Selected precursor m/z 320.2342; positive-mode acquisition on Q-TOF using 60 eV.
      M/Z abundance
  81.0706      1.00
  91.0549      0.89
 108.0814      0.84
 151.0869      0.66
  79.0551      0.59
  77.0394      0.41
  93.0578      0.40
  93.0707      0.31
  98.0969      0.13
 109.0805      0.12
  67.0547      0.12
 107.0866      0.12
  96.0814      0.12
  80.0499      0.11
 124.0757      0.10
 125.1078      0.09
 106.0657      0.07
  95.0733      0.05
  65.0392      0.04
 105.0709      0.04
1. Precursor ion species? [M+H]+
2. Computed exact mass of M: 319.2260
3. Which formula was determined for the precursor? C18H30N3O2+
4. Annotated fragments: 108.0814 C7H10N+, 91.0549 C7H7+, 81.0706 C6H9+
5. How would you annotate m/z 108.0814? C7H10N+
6. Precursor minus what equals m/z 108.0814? C11H20N2O2
7. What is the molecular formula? C18H29N3O2
8. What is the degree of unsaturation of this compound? 6
9. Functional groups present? nitrile, urea, piperidine
10. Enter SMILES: CC1(C#N)CCCN(C(=O)NC2CCOC3(CCCCC3)C2)C1
